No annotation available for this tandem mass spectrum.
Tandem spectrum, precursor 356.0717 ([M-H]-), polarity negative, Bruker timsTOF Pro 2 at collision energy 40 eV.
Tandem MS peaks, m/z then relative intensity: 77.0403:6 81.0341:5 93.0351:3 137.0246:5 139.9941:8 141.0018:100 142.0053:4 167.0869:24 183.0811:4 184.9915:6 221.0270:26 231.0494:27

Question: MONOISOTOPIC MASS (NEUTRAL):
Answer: 357.0783
Question: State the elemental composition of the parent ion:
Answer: C17H14N3O4S-
Question: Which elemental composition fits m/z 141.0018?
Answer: C6H5O2S-
Question: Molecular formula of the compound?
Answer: C17H15N3O4S
Question: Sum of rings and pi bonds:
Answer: 12
Question: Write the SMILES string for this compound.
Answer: O=C(O)c1ccc(S(=O)(=O)Nc2cnn(Cc3ccccc3)c2)cc1
